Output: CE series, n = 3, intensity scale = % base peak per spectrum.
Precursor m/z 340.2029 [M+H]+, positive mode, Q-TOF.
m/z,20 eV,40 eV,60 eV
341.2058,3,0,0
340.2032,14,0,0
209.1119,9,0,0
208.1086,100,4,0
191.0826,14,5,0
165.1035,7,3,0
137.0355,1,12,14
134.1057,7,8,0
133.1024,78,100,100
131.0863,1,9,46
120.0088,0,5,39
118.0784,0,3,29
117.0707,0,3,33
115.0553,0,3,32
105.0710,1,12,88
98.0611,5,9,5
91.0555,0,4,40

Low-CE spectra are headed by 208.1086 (C10H14N3O2+); high-CE spectra are headed by 133.1024 (C10H13+).
FORMULA: C20H25N3O2
SMILES: Cc1c(C)cccc1C(C)NC(=O)c1c[nH]c(C(=O)N2CCCC2)c1
